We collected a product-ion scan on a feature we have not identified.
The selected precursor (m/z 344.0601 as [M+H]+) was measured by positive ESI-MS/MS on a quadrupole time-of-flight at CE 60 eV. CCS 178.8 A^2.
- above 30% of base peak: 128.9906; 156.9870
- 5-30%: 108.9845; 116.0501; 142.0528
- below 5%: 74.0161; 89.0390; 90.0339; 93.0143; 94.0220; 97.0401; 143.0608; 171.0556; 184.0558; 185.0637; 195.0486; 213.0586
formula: C17H11ClFN3O2
smiles: O=C(Nc1cccc(Oc2cccnn2)c1)c1cc(Cl)ccc1F
